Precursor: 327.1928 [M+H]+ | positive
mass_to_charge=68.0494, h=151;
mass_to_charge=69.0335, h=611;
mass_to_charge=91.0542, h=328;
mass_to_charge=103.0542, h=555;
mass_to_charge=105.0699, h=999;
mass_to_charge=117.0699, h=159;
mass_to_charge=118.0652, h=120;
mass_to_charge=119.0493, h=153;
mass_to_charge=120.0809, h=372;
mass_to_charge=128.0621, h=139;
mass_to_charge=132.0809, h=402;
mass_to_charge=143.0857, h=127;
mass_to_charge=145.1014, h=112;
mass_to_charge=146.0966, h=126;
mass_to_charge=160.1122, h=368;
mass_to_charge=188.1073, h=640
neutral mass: 326.1855
formula: C17H22N6O
precursor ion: C17H23N6O+
fragments: 188.1073 C12H14NO+; 132.0809 C9H10N+; 105.0699 C8H9+; 103.0542 C8H7+; 69.0335 C4H5O+
diagnostic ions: 91.0542 = benzyl/tropylium
groups: lactam, benzene ring
smiles: n1nnc(N(C)C2CC2)n1Cc1ccc(CN2CCCC2=O)cc1
instrument: Orbitrap ID-X
collision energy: NCE 60
